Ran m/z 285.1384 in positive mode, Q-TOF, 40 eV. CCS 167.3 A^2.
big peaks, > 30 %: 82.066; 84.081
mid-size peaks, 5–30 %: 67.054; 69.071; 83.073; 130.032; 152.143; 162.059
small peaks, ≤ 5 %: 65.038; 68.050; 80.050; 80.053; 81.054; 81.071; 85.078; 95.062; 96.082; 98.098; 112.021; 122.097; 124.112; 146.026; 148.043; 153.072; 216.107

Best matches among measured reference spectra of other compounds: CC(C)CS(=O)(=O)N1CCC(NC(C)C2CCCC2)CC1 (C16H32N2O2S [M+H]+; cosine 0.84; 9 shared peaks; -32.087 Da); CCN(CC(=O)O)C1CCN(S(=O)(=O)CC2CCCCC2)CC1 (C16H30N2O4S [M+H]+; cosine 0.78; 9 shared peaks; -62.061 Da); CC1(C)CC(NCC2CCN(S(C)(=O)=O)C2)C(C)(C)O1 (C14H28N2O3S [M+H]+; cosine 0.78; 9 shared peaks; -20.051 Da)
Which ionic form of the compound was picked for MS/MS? [M+H]+
Neutral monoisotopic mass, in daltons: 284.1307
So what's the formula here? C12H20N4O2S
Give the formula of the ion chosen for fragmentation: C12H21N4O2S+
Identify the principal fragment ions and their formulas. 162.059 C6H12NO2S+; 146.026 C5H8NO2S+; 130.032 C5H8NOS+; 84.081 C5H10N+; 83.073 C5H9N+; 82.066 C5H8N+; 69.071 C5H9+; 67.054 C5H7+
Proposed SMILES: O=S(=O)(CCC1CC1)N1CCCC(n2ccnn2)C1
